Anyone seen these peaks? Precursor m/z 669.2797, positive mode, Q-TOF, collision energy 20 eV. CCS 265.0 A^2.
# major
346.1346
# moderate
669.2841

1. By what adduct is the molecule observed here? [2M+Na]+
2. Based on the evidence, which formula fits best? C16H19F2N3O2
